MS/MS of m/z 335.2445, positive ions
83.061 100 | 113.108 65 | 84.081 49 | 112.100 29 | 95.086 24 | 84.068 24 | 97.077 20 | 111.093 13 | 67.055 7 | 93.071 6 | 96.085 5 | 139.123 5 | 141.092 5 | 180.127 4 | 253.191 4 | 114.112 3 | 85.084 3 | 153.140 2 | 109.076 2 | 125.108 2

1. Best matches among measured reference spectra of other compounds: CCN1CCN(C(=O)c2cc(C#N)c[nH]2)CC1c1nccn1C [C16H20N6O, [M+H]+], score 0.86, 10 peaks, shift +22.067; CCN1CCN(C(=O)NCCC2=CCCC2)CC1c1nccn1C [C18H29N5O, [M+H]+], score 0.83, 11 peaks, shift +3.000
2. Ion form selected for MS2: [M+H]+
3. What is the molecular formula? C18H30N4O2
4. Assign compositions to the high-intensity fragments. 113.108 C6H13N2+, 112.100 C6H12N2+, 111.093 C6H11N2+, 97.077 C5H9N2+, 95.086 C7H11+, 84.081 C5H10N+, 83.061 C4H7N2+, 67.055 C5H7+
5. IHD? 6
6. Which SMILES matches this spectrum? N1(C(=O)C2CCOC(CC)C2)CCN(CC)C(c2nccn2C)C1
7. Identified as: 1-ethyl-4-(2-ethyloxane-4-carbonyl)-2-(1-methyl-1H-imidazol-2-yl)piperazine
8. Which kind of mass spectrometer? Bruker timsTOF Pro 2
9. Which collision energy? 60 eV
10. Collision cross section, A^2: 180.9
